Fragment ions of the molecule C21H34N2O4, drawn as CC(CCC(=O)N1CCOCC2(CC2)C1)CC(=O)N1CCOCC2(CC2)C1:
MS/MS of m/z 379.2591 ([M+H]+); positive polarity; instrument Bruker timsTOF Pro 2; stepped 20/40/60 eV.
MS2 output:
- 252.1598 100 = C14H22NO3+
- 379.2599 87 = C21H35N2O4+
- 224.1650 43 = C13H22NO2+
- 168.1023 30 = C9H14NO2+
- 128.1074 23 = C7H14NO+
- 140.1076 14 = C8H14NO+
- 97.0653 6 = C6H9O+
- 169.0949 5
- 110.0968 5 = C7H12N+
- 96.0813 5 = C6H10N+
- 125.0603 4 = C7H9O2+
- 210.1494 3 = C12H20NO2+
- 126.0920 3 = C7H12NO+
- 100.0762 3 = C5H10NO+
- 124.0762 3 = C7H10NO+
- 69.0706 3 = C5H9+
CCS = 197.4
